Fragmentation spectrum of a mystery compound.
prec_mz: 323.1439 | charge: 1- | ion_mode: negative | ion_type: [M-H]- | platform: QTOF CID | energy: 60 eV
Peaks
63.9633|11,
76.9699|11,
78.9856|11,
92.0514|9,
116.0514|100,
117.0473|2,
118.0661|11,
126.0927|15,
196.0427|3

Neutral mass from [M-H]-: 323.1439 + 1.0073 = 324.1512 Da.
Candidates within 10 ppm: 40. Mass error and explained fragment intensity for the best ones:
C16H24N2O3S +1.3 ppm, 100%
C13H25FN2O4S -2.3 ppm, 92%
C9H21FN8O2S +6.0 ppm, 100%
Tied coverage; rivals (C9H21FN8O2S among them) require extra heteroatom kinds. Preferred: C16H24N2O3S, +1.3 ppm, RDBE 6.
Main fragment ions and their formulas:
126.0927 C7H12NO-, loss of C9H11NO2S
118.0661 C8H8N-, loss of C8H15NO3S
116.0514 C8H6N-, loss of C8H17NO3S
92.0514 C6H6N-, loss of C10H17NO3S
78.9856 CH3O2S-, loss of C15H20N2O
76.9699 CHO2S-, loss of C15H22N2O
63.9633 O2S-, loss of C16H23N2O
In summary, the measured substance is CC(NC(=O)CC(C)C1CC1)c1ccccc1NS(C)(=O)=O, of composition C16H24N2O3S.
